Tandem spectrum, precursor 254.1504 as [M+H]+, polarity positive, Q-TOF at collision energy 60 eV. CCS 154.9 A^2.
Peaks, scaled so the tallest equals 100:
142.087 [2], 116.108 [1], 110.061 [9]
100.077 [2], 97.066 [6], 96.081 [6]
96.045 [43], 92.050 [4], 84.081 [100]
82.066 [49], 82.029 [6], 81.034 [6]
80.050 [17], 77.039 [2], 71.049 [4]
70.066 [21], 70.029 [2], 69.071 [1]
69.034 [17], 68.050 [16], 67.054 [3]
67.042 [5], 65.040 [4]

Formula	C12H19N3O3
Smiles	n1coc(C)c1CNC(=O)N1CCCC(OC)C1
